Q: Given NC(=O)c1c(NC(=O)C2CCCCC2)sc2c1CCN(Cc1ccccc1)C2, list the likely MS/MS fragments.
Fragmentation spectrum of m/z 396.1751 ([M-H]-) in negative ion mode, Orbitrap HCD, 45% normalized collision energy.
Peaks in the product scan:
# Intense, over 30%
150.0010 [C7H4NOS-],243.0949 [C14H15N2S-],269.0743 [C15H13N2OS-]
# Moderate, 5 to 30%
125.0297 [C6H7NS-],133.0401,143.0527,234.0947 [C13H16NOS-],396.1743 [C22H26N3O2S-]
